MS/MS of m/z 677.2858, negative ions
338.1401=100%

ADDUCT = [2M-H]-
NEUTRAL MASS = 339.1471
FORMULA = C20H21NO4
FRAGMENTS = 338.1401 C20H20NO4-
RDBE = 11
INSTRUMENT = Bruker timsTOF Pro 2
COLLISION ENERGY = 20 eV
CCS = 253.7
